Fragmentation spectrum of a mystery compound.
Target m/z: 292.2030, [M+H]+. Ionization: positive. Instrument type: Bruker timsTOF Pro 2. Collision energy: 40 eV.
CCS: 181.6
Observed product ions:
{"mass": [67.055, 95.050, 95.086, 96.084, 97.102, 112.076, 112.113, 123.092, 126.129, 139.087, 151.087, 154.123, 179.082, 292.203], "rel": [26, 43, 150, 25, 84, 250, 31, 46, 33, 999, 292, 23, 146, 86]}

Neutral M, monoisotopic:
291.1947
Note: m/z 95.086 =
C7H11+
What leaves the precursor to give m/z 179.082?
C7H15N
Which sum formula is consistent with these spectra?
C16H25N3O2
What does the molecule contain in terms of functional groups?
amide; pyrimidine
Structure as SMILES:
CC1CCC(NC(=O)Cn2cnc(C(C)C)cc2=O)CC1
